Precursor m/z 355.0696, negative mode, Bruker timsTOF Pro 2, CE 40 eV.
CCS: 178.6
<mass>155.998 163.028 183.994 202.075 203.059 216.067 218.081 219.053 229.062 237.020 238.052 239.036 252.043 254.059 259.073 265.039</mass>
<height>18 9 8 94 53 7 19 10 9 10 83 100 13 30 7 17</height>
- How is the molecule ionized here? [M-H]-
- Formula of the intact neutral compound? C15H17ClN2O6
- Deduce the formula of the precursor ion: C15H16ClN2O6-
- Candidate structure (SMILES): COc1cc(C(=O)N2CCCC2C(=O)O)cc(Cl)c1OCC(N)=O
